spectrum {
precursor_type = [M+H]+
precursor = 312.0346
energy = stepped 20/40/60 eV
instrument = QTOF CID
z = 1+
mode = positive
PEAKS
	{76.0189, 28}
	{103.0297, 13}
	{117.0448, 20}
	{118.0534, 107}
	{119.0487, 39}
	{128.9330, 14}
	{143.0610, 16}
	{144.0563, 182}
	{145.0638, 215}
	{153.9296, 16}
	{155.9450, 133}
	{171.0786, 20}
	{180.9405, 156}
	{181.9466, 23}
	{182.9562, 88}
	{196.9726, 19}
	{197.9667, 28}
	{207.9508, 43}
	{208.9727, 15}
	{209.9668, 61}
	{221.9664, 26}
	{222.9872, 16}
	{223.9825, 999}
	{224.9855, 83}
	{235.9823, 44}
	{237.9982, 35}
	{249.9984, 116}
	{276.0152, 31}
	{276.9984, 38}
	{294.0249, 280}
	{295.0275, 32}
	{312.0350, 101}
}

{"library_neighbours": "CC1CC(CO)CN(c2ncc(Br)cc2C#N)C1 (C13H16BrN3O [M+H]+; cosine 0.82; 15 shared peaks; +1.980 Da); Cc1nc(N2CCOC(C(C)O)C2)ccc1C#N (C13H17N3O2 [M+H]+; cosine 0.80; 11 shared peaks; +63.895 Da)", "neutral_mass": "311.0269", "formula": "C12H14BrN3O2", "precursor_ion": "C12H15BrN3O2+", "rdbe": "7", "groups": "alcohol; nitrile; pyridine; morpholine; aryl bromide", "smiles": "CC(O)C1CN(c2ncc(Br)cc2C#N)CCO1"}
